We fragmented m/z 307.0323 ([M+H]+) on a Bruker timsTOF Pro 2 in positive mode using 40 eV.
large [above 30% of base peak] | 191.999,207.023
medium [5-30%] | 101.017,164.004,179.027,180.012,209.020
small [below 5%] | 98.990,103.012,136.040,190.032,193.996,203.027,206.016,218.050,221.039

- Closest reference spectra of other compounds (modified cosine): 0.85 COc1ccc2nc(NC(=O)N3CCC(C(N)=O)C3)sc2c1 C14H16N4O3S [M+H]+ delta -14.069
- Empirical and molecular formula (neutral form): C12H10N4O2S2
- The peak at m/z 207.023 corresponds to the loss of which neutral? C3H4N2S
- Which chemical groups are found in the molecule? amide; methoxy; benzene ring; thiazole
- SMILES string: COc1ccc2nc(NC(=O)c3snnc3C)sc2c1
